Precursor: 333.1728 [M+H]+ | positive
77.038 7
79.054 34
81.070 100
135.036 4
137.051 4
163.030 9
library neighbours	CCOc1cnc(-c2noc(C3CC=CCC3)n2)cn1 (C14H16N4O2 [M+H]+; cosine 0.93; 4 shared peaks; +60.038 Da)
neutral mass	332.1649
candidate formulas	C8H23F2N8O2P (+1.7 ppm), C17H21FN4O2 (+2.0 ppm), C15H26FN2O3P (-3.0 ppm), C17H29FOS2 (+3.4 ppm), C16H26ClFN2O2 (-3.5 ppm); 40 CHNOPSFCl formulas within 10 ppm
formula	C17H21FN4O2
fragments	163.030 C8H4FN2O+, 137.051 C7H6FN2+, 135.036 C7H4FN2+, 81.070 C6H9+, 79.054 C6H7+, 77.038 C6H5+
diagnostic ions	77.038 = phenyl
smiles	C(=O)(NCC1(N(C)C)CCCC1)C(=O)Nc1ccc(F)c(C#N)c1
instrument	Bruker timsTOF Pro 2
collision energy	40 eV
ccs	188.7
